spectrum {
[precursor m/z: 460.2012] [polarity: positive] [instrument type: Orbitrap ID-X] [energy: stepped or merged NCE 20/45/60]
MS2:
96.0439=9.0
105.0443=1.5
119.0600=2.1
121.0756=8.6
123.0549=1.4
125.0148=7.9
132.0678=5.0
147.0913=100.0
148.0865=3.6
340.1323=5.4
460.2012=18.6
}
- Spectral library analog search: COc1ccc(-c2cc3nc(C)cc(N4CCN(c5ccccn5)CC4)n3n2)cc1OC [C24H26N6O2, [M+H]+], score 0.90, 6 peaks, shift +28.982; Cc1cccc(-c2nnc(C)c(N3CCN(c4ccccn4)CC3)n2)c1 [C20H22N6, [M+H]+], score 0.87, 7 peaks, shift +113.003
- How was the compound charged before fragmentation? [M+H]+
- What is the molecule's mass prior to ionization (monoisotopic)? 459.1938
- Which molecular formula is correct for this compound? C25H26ClN7
- Assigned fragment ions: 147.0913 C9H11N2+, 125.0148 C7H6Cl+, 121.0756 C7H9N2+
- Which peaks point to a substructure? 125.0148 = chlorobenzyl
- What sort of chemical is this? Organoheterocyclic compounds > Diazinanes > Piperazines
- Groups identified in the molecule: benzene ring, pyridine, piperazine, pyrimidine, aryl chloride
- Annotation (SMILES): Clc1ccc(Cc2nc3nc4c(c(N5CCN(c6ccccn6)CC5)n3n2)CCCC4)cc1
- What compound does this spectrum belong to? 1-{2-[(4-CHLOROPHENYL)METHYL]-5H,6H,7H,8H-[1,2,4]TRIAZOLO[3,2-B]QUINAZOLIN-9-YL}-4-(PYRIDIN-2-YL)PIPERAZINE
